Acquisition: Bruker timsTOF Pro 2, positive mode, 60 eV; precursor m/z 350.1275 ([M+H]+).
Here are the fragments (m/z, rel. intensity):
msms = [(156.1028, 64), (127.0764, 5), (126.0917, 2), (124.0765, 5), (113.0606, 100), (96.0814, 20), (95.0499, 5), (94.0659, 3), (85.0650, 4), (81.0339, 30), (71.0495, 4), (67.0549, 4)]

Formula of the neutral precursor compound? C17H20ClN3O3. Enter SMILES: COC(=O)C1CCN(CCc2nc(-c3cccc(Cl)c3)no2)CC1.
